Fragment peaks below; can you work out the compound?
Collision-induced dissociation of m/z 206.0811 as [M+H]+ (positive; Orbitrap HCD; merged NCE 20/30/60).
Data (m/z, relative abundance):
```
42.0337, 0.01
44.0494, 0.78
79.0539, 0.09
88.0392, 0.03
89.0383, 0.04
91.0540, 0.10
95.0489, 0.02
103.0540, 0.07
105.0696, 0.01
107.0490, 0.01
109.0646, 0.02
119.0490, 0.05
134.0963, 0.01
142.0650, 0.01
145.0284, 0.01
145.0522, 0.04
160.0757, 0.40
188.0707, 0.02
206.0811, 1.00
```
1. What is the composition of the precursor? C11H12NO3+
2. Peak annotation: 160.0757 C10H10NO+; 103.0540 C8H7+; 91.0540 C7H7+; 79.0539 C6H7+; 44.0494 C2H6N+
3. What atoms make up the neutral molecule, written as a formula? C11H11NO3
4. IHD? 7
5. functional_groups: carboxylic acid; lactam; benzene ring
6. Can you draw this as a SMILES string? CN1CC(C(=O)O)c2ccccc2C1=O
